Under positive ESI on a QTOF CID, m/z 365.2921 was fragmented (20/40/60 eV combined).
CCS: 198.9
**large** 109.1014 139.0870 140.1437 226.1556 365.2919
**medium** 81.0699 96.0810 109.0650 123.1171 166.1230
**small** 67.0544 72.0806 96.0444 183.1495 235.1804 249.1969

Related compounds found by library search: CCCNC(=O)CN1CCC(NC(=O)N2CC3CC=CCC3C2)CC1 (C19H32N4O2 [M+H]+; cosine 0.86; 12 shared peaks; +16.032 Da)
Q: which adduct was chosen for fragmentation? [M+H]+
Formulas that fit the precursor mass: C20H36N4O2 (+2.7 ppm), C13H33FN10O (+7.0 ppm), C25H36N2 (-8.3 ppm); 12 CHNOPSFCl formulas within 10 ppm
Suggest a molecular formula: C20H36N4O2
Identify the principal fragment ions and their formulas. 226.1556 C11H20N3O2+, 166.1230 C10H16NO+, 140.1437 C9H18N+, 139.0870 C7H11N2O+, 123.1171 C9H15+, 109.1014 C8H13+, 96.0810 C6H10N+, 81.0699 C6H9+
Can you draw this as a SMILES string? CCCNC(=O)CN1CCC(NC(=O)N2CC(C)(C)C3CCCC32)CC1
